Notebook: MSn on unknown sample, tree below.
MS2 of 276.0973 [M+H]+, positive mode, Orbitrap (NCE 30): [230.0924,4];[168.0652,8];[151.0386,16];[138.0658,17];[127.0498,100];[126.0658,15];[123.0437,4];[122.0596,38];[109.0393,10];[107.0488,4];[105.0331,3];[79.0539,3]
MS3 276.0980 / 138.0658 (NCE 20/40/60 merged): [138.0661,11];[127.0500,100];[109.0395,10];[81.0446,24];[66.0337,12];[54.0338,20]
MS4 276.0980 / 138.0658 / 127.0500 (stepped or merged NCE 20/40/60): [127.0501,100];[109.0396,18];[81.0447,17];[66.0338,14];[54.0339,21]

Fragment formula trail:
C13H14N3O4+, minus C7H6O3 gives C6H8N3O+
FORMULA	C13H13N3O4
SMILES	Cc1ncc(C(=O)N2CCc3occc3C2C(=O)O)[nH]1
